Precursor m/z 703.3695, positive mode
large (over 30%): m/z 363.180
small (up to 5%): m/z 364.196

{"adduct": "[2M+Na]+", "formula": "C19H24N4O2", "precursor_ion": "C38H48N8NaO4+", "fragments": "363.180 C19H24N4NaO2+", "instrument": "Bruker timsTOF Pro 2", "collision_energy": "60 eV", "ccs": "252.4"}
